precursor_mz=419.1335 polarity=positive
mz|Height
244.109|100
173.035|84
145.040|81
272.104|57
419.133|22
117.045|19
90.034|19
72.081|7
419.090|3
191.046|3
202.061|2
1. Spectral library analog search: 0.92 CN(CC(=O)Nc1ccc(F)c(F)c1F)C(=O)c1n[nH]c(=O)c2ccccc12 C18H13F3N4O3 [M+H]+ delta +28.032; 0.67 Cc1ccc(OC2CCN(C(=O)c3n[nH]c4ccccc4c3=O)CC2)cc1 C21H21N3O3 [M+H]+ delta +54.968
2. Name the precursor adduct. [M+H]+
3. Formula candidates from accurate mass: C20H17F3N4O3 (+2.3 ppm), C22H26O4S2 (-2.5 ppm), C13H28FN4O4PS2 (-2.7 ppm), C10H25Cl2N10O2P (-3.4 ppm), C19H25Cl2FN2O3 (+8.6 ppm); 213 CHNOPSFCl formulas within 10 ppm
4. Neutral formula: C20H17F3N4O3
5. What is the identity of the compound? 2-[1-(4-oxo-3,4-dihydrophthalazin-1-yl)-N-propylformamido]-N-(2,3,4-trifluorophenyl)acetamide
6. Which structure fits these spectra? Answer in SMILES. CCCN(CC(=O)Nc1ccc(F)c(F)c1F)C(=O)c1n[nH]c(=O)c2ccccc12
7. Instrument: Bruker timsTOF Pro 2
8. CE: 20/40/60 eV combined
9. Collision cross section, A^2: 197.0
